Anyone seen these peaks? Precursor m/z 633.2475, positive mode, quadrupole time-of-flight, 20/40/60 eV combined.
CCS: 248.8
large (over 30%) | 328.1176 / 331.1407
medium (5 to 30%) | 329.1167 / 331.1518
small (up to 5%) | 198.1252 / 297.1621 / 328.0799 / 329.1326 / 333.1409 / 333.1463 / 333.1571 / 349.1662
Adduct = [2M+Na]+
Formula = C14H16FN5O2
